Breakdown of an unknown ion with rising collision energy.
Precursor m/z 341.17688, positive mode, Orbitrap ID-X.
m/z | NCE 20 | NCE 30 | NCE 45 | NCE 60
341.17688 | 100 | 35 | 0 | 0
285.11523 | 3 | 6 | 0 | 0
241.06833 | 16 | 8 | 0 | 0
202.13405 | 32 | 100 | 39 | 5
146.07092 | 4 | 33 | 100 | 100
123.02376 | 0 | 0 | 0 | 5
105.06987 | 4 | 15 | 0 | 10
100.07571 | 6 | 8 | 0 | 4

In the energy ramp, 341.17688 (C19H22FN4O+) starts as the base peak and 146.07092 (C8H8N3+) ends as it.
What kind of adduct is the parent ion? [M+H]+. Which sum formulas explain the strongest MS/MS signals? 202.13405 C12H16N3+; 146.07092 C8H8N3+. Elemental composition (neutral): C19H21FN4O. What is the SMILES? CC(C)Cn1c(CCNC(=O)c2ccccc2F)nc2cccnc21. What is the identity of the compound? 2-FLUORO-N-{2-[3-(2-METHYLPROPYL)-3H-IMIDAZO[4,5-B]PYRIDIN-2-YL]ETHYL}BENZAMIDE.
